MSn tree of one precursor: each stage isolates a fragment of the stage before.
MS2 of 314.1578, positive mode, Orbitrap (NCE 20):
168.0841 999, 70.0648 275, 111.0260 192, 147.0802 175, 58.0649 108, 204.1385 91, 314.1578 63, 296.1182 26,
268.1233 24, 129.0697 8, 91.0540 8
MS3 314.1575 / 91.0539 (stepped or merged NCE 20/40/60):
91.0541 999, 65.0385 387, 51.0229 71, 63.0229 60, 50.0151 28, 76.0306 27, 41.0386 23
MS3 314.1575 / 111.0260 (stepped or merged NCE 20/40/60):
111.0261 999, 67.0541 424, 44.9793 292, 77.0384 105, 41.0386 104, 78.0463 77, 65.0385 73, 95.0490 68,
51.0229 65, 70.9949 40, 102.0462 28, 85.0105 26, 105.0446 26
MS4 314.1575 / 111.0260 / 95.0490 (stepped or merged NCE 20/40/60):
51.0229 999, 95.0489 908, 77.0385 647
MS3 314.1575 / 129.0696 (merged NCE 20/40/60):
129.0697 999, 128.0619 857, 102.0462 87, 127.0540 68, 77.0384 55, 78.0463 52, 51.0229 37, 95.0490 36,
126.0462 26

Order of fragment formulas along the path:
C19H24NOS+, minus C12H17NOS gives C7H7+
C19H24NOS+, minus C13H17NO gives C6H7S+
C19H24NOS+, minus C9H15NOS gives C10H9+
Adduct: [M+H]+
Formula: C19H23NOS
Smiles: O=C(CCCc1ccccc1)N(CCc1cccs1)C1CC1
